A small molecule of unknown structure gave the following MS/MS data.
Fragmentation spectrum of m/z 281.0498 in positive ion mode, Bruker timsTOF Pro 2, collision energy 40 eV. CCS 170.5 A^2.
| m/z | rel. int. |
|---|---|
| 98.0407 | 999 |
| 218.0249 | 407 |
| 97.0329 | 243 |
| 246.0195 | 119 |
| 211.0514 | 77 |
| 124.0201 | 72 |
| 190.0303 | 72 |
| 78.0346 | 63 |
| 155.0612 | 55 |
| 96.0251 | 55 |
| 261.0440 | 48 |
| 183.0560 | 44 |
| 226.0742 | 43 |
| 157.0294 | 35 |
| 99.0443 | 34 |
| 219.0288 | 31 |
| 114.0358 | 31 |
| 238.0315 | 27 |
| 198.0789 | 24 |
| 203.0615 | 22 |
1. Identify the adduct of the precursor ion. [M+H]+
2. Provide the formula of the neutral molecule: C13H10ClFN2O2
3. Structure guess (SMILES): COc1cc(NC(=O)c2ccncc2F)ccc1Cl
4. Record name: N-(4-chloro-3-methoxyphenyl)-3-fluoropyridine-4-carboxamide
